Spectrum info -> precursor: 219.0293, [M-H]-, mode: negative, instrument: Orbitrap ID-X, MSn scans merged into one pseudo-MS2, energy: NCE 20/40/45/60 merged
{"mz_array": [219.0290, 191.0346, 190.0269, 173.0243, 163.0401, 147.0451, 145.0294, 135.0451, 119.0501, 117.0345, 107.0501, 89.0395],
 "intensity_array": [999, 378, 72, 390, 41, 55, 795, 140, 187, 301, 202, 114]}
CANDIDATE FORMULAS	C4H11ClF2N4S (+2.2 ppm), C11H8O5 (-2.7 ppm), C7H4F4N4 (-2.9 ppm); 7 CHNOPSFCl formulas within 5 ppm
FORMULA	C11H8O5
RDBE	8
SMILES	O=c1cccc2cc(O)c(O)c(O)c2c1O
NAME	Purpurogalline
